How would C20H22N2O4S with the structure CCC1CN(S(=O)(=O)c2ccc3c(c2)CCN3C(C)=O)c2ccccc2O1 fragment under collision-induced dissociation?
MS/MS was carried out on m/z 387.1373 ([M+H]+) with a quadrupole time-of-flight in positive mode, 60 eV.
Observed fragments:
80.050;5
91.055;8
93.034;6
104.051;4
105.057;5
106.066;3
107.050;3
108.045;7
109.053;4
117.070;3
118.066;100
119.073;39
120.045;38
131.050;3
133.053;24
134.061;15
146.061;8
148.076;8
161.084;23
163.100;5
